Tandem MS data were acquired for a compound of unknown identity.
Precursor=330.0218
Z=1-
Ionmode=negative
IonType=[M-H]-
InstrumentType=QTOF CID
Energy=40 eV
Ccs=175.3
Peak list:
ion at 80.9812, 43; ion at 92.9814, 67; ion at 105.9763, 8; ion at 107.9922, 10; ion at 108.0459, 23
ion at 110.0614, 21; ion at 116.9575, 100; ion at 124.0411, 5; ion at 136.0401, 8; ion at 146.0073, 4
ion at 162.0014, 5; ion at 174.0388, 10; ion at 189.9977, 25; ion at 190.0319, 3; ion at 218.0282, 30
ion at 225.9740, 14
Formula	C13H14ClNO5S
Smiles	COC(=O)C(NC(=O)c1ccc(Cl)s1)C1CC(C(=O)O)C1
